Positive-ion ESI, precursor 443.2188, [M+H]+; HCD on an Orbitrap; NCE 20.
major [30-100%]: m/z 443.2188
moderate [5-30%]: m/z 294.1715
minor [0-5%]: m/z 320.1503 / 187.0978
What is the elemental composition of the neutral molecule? C25H26N6O2. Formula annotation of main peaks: 294.1715 C17H20N5+. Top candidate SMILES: COc1ccc(NC(=O)N2CCC3(C2)Nc2cccnc2N=C3NCc2ccccc2)cc1.
